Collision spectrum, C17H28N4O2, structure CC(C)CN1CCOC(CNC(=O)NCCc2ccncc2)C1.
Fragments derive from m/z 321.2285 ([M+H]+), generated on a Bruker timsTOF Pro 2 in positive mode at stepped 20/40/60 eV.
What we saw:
strong (>30%): 106.0657 199.1447 321.2291
medium (5-30%): 156.1386 173.1654 216.1713
weak (<5%): 77.0393 78.0344 98.0603 100.0760 123.0923 130.1233 143.0822 149.0715
